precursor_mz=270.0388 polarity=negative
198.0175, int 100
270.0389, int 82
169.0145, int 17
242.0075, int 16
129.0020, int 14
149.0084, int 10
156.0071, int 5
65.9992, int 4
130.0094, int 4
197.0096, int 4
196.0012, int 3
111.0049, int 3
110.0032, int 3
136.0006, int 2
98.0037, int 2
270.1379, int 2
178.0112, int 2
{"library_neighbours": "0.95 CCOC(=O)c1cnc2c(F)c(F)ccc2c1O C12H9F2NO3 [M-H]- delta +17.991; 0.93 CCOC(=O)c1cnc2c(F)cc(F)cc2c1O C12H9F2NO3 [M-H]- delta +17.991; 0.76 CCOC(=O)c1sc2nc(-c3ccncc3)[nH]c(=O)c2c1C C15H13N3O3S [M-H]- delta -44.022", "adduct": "[M-H]-", "neutral_mass": "271.0456", "candidate_formulas": "C12H8F3NO3 (+1.7 ppm), C18H9NS (+1.9 ppm), C6H9F3N5O2P (+5.5 ppm), C12H14ClNO2S (+10.0 ppm); 30 CHNOPSFCl formulas within 10 ppm", "formula": "C12H8F3NO3", "groups": "ester, benzene ring, pyridine, aryl fluoride", "smiles": "CCOC(=O)c1c[nH]c2c(F)c(F)c(F)cc2c1=O", "instrument": "Bruker timsTOF Pro 2", "collision_energy": "stepped 20/40/60 eV", "ccs": "150.5"}
